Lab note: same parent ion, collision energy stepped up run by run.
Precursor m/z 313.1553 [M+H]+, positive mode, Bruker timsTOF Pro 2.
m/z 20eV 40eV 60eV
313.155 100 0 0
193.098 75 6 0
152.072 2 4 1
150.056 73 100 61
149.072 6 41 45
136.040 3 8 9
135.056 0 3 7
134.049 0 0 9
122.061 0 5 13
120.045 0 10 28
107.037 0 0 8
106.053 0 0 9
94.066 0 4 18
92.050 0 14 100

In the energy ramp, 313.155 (C18H21N2O3+) starts as the base peak and 92.050 (C6H6N+) ends as it.
Q: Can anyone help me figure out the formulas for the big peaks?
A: 193.098 C10H13N2O2+; 150.056 C8H8NO2+; 149.072 C8H9N2O+; 122.061 C7H8NO+; 120.045 C7H6NO+; 94.066 C6H8N+; 92.050 C6H6N+
Q: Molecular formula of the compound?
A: C18H20N2O3
Q: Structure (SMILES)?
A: COc1nc(C)ccc1C(=O)N1CCOCC1c1ccccc1
